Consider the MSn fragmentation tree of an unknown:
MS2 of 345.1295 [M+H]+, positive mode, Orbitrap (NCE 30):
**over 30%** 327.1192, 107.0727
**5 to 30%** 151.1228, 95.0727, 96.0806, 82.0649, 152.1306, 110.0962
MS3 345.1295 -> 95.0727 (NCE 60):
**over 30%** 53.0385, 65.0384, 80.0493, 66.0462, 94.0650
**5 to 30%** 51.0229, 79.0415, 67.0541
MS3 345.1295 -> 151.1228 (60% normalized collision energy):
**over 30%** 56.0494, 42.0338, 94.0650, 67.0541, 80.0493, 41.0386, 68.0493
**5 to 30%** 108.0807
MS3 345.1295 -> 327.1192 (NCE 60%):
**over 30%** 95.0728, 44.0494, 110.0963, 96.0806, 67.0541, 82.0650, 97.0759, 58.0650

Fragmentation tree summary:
C15H25N2O3S2+ -(C9H16NO3S2)-> C6H9N+
C15H25N2O3S2+ -(C6H10O3S2)-> C9H15N2+
C15H25N2O3S2+ -(H2O)-> C15H23N2O2S2+
From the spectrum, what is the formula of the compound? C15H24N2O3S2. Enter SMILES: CCc1ccc(S(=O)(=O)N2CCN(CC(O)C3CC3)CC2)s1.
